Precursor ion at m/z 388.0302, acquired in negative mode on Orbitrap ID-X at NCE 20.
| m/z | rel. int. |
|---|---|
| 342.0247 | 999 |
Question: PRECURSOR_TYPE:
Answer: [M+HCOO]-
Question: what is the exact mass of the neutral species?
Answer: 343.0320
Question: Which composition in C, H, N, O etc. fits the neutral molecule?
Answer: C16H14BrN3O
Question: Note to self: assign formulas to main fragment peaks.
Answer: 342.0247 C16H13BrN3O-
Question: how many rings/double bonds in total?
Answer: 11
Question: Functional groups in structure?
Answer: amide; benzene ring; pyridine; aryl bromide
Question: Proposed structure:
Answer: O=C(Cc1c[nH]c2ncccc12)NCc1cccc(Br)c1
Question: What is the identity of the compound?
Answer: N-[(3-BROMOPHENYL)METHYL]-2-{1H-PYRROLO[2,3-B]PYRIDIN-3-YL}ACETAMIDE
